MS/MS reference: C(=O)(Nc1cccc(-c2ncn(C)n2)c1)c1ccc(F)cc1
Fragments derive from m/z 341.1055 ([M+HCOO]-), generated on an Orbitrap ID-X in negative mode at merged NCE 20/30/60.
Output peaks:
44.9978 19
95.0304 17 <C6H4F->
295.0995 100 <C16H12FN4O->
